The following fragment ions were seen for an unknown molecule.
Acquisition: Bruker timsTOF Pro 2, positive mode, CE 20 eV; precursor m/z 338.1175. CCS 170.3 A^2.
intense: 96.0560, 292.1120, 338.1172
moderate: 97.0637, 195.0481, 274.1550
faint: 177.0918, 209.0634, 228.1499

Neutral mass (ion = [M+H]+): 338.1175 - 1.0073 = 337.1102 Da.
Formula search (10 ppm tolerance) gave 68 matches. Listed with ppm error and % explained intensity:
C12H20FN3O5S -1.6 ppm, 100%
C15H19N3O4S +1.8 ppm, 100%
C13H24NO5PS -3.1 ppm, 100%
C10H20ClN7O2S +4.3 ppm, 99%
Coverage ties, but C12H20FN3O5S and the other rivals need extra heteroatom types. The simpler C15H19N3O4S is right (+1.8 ppm; RDBE 8).
The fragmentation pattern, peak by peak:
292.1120 C14H18N3O2S+, loss of formic acid (or H2O + CO) (CH2O2)
195.0481 C10H11O2S+, loss of C5H9N3O2
177.0918 C11H13O2+, loss of C4H7N3O2S
96.0560 C4H6N3+, loss of C11H14O4S
The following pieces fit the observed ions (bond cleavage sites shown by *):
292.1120 *Cc1c(C)cc(C)c(S(=O)(=O)Nc2cnn(C)c2)c1C
195.0481 *Cc1c(C)cc(C)c(S(*)(=O)=O)c1C
177.0918 *c1c(C)cc(C)c(CC(=O)O)c1C
96.0560 *Nc1cnn(C)c1
Record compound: 2-{2,4,6-trimethyl-3-[(1-methyl-1H-pyrazol-4-yl)sulfamoyl]phenyl}acetic acid [C15H19N3O4S] Cc1cc(C)c(S(=O)(=O)Nc2cnn(C)c2)c(C)c1CC(=O)O
